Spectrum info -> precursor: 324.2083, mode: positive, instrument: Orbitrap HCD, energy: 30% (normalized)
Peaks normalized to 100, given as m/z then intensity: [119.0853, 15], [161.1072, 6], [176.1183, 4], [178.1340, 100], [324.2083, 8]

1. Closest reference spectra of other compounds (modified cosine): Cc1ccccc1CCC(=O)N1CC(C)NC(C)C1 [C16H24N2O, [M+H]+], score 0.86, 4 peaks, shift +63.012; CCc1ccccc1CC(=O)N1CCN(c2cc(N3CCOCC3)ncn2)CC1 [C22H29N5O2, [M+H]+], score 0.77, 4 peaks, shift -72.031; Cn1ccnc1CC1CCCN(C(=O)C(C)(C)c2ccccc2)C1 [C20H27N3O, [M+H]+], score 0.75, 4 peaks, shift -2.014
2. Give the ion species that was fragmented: [M+H]+
3. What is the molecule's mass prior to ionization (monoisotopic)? 323.1998
4. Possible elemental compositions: C10H26FN9S (-1.8 ppm), C19H30ClNO (-1.8 ppm), C12H27ClFN7 (+3.0 ppm), C20H25N3O (+3.9 ppm); 8 CHNOPSFCl formulas within 5 ppm
5. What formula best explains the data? C20H25N3O
6. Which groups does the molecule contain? amide, benzene ring, piperidine, pyrimidine
7. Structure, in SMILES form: CCc1ccc(CC(=O)N2CCC(c3nccc(C)n3)CC2)cc1
